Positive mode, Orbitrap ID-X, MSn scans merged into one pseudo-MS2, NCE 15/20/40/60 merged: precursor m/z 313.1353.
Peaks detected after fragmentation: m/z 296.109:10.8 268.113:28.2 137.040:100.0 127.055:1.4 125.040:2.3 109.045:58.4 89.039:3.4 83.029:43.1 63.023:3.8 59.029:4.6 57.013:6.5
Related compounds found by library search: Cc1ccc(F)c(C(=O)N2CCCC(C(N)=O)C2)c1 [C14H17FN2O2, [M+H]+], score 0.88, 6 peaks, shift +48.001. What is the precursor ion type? [M+H]+. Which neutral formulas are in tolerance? C18H17FN2O2 (+2.0 ppm), C10H24N4O3S2 (-3.1 ppm), C17H22ClFO2 (-3.9 ppm), C15H21ClF4 (+3.9 ppm); 22 CHNOPSFCl formulas within 5 ppm. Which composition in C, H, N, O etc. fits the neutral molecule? C18H17FN2O2. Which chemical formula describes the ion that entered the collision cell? C18H18FN2O2+. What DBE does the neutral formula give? 11. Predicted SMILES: Cc1cc(F)ccc1C(=O)N1Cc2ccccc2CC1C(N)=O.
